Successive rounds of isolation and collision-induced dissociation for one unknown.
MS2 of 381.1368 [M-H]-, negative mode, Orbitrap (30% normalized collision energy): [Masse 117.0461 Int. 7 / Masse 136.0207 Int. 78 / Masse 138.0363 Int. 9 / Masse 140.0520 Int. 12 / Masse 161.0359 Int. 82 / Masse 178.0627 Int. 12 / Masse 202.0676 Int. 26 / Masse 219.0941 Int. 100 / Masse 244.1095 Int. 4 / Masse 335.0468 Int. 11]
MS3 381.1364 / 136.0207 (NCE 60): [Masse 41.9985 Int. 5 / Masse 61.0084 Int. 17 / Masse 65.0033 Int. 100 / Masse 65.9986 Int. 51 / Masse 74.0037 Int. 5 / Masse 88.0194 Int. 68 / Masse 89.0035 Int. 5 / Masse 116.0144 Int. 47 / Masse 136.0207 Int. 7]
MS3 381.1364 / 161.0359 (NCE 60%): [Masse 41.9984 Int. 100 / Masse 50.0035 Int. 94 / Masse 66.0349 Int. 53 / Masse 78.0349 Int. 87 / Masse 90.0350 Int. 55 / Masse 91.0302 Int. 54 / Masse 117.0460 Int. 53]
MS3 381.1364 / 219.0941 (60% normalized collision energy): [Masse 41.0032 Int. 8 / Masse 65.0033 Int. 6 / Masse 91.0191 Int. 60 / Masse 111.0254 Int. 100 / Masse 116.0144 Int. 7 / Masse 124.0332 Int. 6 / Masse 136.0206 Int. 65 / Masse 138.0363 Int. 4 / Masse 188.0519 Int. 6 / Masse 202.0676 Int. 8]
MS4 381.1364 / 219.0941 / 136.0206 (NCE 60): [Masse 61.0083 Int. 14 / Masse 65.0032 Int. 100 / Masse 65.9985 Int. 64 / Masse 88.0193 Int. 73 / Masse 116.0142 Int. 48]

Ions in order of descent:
C20H18FN4O3-, minus C13H15N3O2 gives C7H3FNO-
C20H18FN4O3-, minus C12H13FN2O gives C8H5N2O2-
C20H18FN4O3-, minus C8H6N2O2 gives C12H12FN2O-, minus C5H9N gives C7H3FNO-
FORMULA	C20H19FN4O3
SMILES	N1(C(=O)CNC(=O)c2cccnc2)CCC(c2noc3cc(F)ccc23)CC1
